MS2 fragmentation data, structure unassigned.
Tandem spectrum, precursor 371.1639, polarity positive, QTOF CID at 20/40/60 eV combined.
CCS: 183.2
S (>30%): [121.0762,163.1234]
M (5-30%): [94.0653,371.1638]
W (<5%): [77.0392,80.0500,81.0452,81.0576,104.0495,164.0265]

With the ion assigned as [M+H]+, the free molecule has mass 371.1639 - 1.0073 = 370.1566.
Of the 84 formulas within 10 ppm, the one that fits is C20H23ClN4O (+1.6 ppm, RDBE 11).
Top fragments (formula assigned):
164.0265 C9H7ClN+, loss of C11H17N3O
163.1234 C10H15N2+, loss of C10H9ClN2O
121.0762 C7H9N2+, loss of C13H15ClN2O
94.0653 C6H8N+, loss of C14H16ClN3O
So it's CC(C)n1cc2c(n1)C(NC(=O)Cc1c[nH]c3cccc(Cl)c13)CCC2, which fits C20H23ClN4O.
